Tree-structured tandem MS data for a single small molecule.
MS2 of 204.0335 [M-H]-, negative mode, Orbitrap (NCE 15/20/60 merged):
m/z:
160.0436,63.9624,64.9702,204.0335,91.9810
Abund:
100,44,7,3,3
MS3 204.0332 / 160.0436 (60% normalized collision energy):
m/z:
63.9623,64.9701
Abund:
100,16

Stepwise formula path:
C7H10NO4S-, minus CO2 gives C6H10NO2S-
{"formula": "C7H11NO4S", "smiles": "C12CCCN(C1)S(=O)(=O)C2C(=O)O"}
